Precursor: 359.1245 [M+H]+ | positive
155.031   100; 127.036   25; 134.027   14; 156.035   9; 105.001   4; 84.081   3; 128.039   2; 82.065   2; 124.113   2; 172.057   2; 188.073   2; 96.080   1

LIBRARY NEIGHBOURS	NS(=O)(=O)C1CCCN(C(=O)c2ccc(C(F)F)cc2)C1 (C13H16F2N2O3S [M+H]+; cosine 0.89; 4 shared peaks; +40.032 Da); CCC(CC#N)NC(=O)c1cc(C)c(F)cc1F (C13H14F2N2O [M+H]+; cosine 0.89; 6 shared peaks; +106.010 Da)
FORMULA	C16H20F2N2O3S
FRAGMENTS	155.031 C8H5F2O+; 134.027 C4H8NO2S+; 127.036 C7H5F2+; 105.001 C3H5O2S+
DIAGNOSTIC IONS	84.081 = tetrahydropyridinium (piperidine type)
SMILES	O=C(NC1CCN(S(=O)(=O)C2CC2)CC1)c1ccc(C(F)F)cc1
INSTRUMENT	Bruker timsTOF Pro 2
COLLISION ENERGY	40 eV
CCS	181.3
